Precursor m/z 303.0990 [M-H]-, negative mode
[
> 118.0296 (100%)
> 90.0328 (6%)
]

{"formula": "C15H16N2O5", "name": "2-{4-[2-(4-cyanophenoxy)acetyl]morpholin-3-yl}acetic acid", "smiles": "N#Cc1ccc(OCC(=O)N2CCOCC2CC(=O)O)cc1", "instrument": "Bruker timsTOF Pro 2", "collision_energy": "60 eV", "ccs": "190.5"}
